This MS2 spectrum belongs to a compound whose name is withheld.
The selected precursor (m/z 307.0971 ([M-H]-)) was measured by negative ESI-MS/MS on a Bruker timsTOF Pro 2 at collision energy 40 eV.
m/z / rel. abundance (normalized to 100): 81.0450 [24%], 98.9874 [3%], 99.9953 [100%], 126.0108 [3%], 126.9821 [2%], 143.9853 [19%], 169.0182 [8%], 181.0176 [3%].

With [M-H]- as the ion type, we get M = 307.0971 + 1.0073 = 308.1044.
Elemental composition C14H17ClN4O2 (+1.2 ppm, RDBE 8), picked from 55 formulas within 10 ppm.
Identify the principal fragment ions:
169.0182 C7H6ClN2O-, loss of C7H10N2O
99.9953 C4H3ClN-, loss of C10H13N3O2
81.0450 C4H5N2-, loss of C10H11ClN2O2
These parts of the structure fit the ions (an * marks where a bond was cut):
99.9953 *c1cc(Cl)c[nH]1
81.0450 *n1cc(C)cn1
The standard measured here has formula C14H17ClN4O2 and structure c1[nH]c(C(=O)N2CCOC(Cn3cc(C)cn3)C2)cc1Cl.
